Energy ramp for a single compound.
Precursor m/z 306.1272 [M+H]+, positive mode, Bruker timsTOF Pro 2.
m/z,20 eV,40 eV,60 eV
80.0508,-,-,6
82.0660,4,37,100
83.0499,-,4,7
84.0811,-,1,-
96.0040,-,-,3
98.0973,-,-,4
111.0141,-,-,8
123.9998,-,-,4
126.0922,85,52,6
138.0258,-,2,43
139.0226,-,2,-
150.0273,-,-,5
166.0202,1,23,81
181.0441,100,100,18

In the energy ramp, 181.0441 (C8H9N2OS+) starts as the base peak and 82.0660 (C5H8N+) ends as it.
Question: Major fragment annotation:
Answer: 181.0441 C8H9N2OS+; 166.0202 C7H6N2OS+; 138.0258 C6H6N2S+; 126.0922 C7H12NO+; 82.0660 C5H8N+
Question: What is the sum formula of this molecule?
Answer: C15H19N3O2S
Question: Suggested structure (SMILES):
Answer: COc1ccc2nc(NC(=O)CC3CCNCC3)sc2c1
